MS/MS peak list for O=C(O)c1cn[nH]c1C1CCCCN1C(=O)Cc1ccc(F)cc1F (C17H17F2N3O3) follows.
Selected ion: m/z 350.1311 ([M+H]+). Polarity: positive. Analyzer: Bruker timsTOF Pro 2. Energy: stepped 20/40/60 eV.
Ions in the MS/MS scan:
<mz>84.0811 106.0656 127.0364 133.0769 135.0559 160.0876 161.0719 178.0983 179.0927 196.1089 332.1217 350.1320</mz>
<int>2 4 26 7 3 3 25 100 16 28 17 26</int>
<label>"C5H10N+" "C7H8N+" "C7H5F2+" "" "" "" "" "" "" "" "C17H16F2N3O2+" "C17H18F2N3O3+"</label>
CCS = 174.6
